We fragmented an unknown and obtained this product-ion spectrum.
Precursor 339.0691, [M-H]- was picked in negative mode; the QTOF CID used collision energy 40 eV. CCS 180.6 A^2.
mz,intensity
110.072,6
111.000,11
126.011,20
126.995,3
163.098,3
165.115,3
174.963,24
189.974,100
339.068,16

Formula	C14H17ClN4O2S
Smiles	CCc1nc2n(n1)CC(NS(=O)(=O)c1ccc(Cl)cc1)CC2
